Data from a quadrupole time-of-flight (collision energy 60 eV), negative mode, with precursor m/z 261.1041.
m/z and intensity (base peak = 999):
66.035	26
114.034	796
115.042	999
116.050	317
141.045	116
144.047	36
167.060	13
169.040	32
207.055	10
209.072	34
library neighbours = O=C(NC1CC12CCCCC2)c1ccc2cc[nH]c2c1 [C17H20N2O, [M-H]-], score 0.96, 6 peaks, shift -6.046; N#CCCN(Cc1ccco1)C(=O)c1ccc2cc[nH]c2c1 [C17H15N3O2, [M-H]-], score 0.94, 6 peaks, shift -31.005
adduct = [M-H]-
candidate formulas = C14H15FN2O2 (-1.4 ppm), C15H19O2P (-3.4 ppm), C7H12F2N8O (+4.4 ppm), C12H20FO3P (-7.8 ppm), C13H20ClFO2 (-8.4 ppm); 19 CHNOPSFCl formulas within 10 ppm
formula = C14H15FN2O2
precursor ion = C14H14FN2O2-
smiles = O=C(c1ccc2cc[nH]c2c1)N1CC(F)CC1CO
